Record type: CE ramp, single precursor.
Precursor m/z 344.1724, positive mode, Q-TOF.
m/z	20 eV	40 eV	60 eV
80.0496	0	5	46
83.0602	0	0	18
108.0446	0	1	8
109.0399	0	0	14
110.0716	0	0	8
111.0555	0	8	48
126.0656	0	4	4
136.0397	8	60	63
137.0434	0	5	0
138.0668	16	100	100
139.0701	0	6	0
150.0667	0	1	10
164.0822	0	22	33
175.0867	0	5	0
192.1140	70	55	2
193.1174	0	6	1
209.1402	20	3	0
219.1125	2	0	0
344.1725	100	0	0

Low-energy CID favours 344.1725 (C17H22N5O3+), whereas high-energy CID favours 138.0668 (C6H8N3O+).
Adduct	[M+H]+
Formula	C17H21N5O3
Smiles	Cc1ccnc(O)c1C(=O)NC1CCN(c2nccn(C)c2=O)CC1
